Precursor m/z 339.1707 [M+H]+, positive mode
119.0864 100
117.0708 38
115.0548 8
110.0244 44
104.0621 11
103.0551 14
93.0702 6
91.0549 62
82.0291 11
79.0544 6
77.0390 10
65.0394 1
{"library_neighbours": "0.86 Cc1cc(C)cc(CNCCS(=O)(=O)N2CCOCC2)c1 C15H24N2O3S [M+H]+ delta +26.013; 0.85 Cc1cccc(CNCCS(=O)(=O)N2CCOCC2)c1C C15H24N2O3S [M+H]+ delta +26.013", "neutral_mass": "338.1630", "formula": "C20H22N2O3", "fragments": "119.0864 C9H11+, 117.0708 C9H9+, 110.0244 C5H4NO2+, 104.0621 C8H8+, 103.0551 C8H7+, 91.0549 C7H7+, 82.0291 C4H4NO+, 77.0390 C6H5+", "diagnostic_ions": "91.0549 = benzyl/tropylium; 77.0390 = phenyl", "rdbe": "11", "smiles": "Cc1ccc(CCNC(=O)CN2C(=O)C3C4C=CC(C4)C3C2=O)cc1", "name": "2-{3,5-dioxo-4-azatricyclo[5.2.1.0,2,6]dec-8-en-4-yl}-N-[2-(4-methylphenyl)ethyl]acetamide", "instrument": "Bruker timsTOF Pro 2", "collision_energy": "60 eV", "ccs": "180.6"}
